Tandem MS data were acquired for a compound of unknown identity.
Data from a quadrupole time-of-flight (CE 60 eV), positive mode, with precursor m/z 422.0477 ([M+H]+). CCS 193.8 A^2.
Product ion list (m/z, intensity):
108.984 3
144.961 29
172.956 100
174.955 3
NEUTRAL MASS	421.0396
PRECURSOR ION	C19H15Cl2FN3O3+
FRAGMENTS	172.956 C7H3Cl2O+, 144.961 C6H3Cl2+, 108.984 C6H2Cl+
FORMULA	C19H14Cl2FN3O3
RDBE	13
GROUPS	amide, phenol, benzene ring, pyrrolidine, aryl fluoride, aryl chloride
SMILES	O=C(c1cc(Cl)ccc1Cl)N1CCCC1c1nc(-c2ccc(O)cc2F)no1
